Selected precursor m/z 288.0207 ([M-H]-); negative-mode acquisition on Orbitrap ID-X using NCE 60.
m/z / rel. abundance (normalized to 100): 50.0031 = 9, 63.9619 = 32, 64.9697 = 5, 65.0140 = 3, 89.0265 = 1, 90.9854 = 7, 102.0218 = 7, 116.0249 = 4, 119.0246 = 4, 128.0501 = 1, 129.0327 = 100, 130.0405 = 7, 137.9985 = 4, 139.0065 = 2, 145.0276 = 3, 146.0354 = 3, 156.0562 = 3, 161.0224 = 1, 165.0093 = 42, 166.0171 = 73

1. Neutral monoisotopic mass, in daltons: 289.0288
2. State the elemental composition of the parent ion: C10H11ClN3O3S-
3. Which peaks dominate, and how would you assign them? 166.0171 C7H5ClN3-; 130.0405 C7H4N3-; 90.9854 C2H3O2S-; 64.9697 HO2S-; 63.9619 O2S-
4. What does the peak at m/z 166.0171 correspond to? C7H5ClN3-
5. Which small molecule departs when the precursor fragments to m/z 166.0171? C3H6O3S
6. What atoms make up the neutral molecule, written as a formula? C10H12ClN3O3S
7. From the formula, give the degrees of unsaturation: 6
8. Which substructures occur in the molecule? methoxy, aniline nitrogen, sulfonamide, benzene ring, pyrazole, aryl chloride
9. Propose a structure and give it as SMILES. COCCS(=O)(=O)Nc1ccc2[nH]ncc2c1Cl
